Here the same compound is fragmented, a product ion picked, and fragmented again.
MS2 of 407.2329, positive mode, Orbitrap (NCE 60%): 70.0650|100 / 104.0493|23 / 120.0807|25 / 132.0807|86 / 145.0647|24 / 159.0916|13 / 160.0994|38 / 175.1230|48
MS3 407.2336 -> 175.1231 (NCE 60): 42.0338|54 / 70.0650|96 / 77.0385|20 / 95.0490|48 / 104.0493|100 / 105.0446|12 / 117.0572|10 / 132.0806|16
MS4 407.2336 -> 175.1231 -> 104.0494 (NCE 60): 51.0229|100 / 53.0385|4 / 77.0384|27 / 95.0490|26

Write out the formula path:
C25H31N2O3+ -(C14H16O3)-> C11H15N2+ -(C4H9N)-> C7H6N+
{"adduct": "[M+H]+", "formula": "C25H30N2O3", "smiles": "OC(COc1ccc2oc3c(c2c1)CCCC3)CN1CCN(c2ccccc2)CC1"}
